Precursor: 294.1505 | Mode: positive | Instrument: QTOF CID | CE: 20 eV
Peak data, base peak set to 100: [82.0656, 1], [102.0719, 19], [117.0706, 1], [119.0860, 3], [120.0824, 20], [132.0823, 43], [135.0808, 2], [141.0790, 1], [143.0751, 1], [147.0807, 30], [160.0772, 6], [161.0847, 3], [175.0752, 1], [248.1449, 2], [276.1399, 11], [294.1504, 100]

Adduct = [M+H]+
Formula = C16H20FNO3
Fragments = 276.1399 C16H19FNO2+; 147.0807 C10H11O+; 132.0823 C6H11FNO+; 120.0824 C5H11FNO+; 102.0719 C5H9FN+
Smiles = O=C(COc1ccc2c(c1)CCC2)N1CC(F)CC1CO
